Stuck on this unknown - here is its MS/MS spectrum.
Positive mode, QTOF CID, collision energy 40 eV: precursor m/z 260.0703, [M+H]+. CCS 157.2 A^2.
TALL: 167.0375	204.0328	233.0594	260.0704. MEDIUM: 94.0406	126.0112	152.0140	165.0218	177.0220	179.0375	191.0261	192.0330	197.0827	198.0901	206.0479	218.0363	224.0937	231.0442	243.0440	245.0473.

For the [M+H]+ case the neutral comes to 260.0703 - 1.0073 = 259.0630 Da.
The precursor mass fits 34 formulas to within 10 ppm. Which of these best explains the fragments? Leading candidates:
C7H7F2N7O2 +0.4 ppm, 96%
C9H13N3O4S +1.3 ppm, 93%
C12H10ClN5 +2.1 ppm, 100%
C6H14FN3O5S -3.1 ppm, 93%
C10H9N7S -3.8 ppm, 92%
Second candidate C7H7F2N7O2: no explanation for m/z 224.0937. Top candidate C12H10ClN5: C12H10N5+.
Final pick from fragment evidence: C12H10ClN5, at +2.1 ppm, RDBE 10.
Product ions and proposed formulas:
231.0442 C11H8ClN4+, loss of CH3N
167.0375 C8H8ClN2+, loss of C4H3N3
165.0218 C8H6ClN2+, loss of C4H5N3
152.0140 C7H5ClN2+, loss of C5H6N3
94.0406 C4H4N3+, loss of C8H7ClN2
Substructure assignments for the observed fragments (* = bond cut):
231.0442 *c1nccnc1-c1nc2ccc(Cl)cc2n1*
167.0375 *c1nc2ccc(Cl)cc2n1C
165.0218 *c1nc2ccc(Cl)cc2n1C
152.0140 *c1nc2ccc(Cl)cc2n1*
Note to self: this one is Cn1c(-c2nccnc2N)nc2ccc(Cl)cc21, C12H10ClN5.
